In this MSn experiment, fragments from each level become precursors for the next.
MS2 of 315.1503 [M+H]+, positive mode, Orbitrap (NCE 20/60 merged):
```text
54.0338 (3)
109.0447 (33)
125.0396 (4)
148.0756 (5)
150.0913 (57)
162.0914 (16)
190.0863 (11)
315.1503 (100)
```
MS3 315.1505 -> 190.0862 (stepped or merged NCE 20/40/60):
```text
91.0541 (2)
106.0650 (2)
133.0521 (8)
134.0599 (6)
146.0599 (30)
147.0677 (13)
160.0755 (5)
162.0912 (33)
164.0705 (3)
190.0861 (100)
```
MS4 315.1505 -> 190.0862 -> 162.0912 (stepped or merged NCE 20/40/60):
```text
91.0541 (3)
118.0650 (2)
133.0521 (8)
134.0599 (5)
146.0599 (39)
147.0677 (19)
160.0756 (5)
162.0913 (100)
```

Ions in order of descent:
C18H20FN2O2+ -(C7H8FN)-> C11H12NO2+ -(CO)-> C10H12NO+
Identify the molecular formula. C18H19FN2O2
Proposed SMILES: O=C(COc1ccnc2c1CCCC2)NCc1ccccc1F
